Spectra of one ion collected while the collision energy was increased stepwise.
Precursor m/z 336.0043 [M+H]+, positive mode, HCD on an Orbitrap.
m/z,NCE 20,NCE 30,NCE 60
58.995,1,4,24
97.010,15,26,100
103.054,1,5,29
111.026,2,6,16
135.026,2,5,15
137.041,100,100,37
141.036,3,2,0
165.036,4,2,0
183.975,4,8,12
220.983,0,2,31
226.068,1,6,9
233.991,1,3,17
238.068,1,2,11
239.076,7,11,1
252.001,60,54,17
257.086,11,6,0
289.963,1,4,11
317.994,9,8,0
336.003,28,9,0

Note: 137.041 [C8H9S+] is the top peak at low CE, replaced by 97.010 [C5H5S+] once the energy is high.
- Assign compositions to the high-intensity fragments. 289.963 C13H9BrNS+; 257.086 C15H15NOS+; 252.001 C11H11BrNO+; 239.076 C15H13NS+; 238.068 C15H12NS+; 233.991 C11H9BrN+; 220.983 C10H8BrN+; 183.975 C7H7BrN+
- Best-fit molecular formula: C15H14BrNOS
- Inferred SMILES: Brc1ccc2c(c1)C1OCCC1C(c1cccs1)N2
